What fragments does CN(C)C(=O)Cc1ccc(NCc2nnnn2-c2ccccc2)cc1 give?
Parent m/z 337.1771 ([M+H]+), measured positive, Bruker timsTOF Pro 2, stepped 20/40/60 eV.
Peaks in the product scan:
(191.119 100) "C11H15N2O+"|(146.061 29) "C9H8NO+"|(131.061 4) "C8H7N2+"|(119.074 16) "C8H9N+"|(119.061 3)|(118.066 13) "C8H8N+"|(91.055 6) "C7H7+"|(90.047 4) "C7H6+"
